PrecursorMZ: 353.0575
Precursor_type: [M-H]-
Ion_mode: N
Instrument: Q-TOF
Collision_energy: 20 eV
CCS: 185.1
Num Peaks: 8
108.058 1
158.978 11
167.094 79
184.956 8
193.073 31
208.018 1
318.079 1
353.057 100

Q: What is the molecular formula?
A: C15H16Cl2N4O2
Q: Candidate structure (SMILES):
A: O=C(Cc1cc(Cl)ccc1Cl)NCC1CCC(c2ncn[nH]2)O1
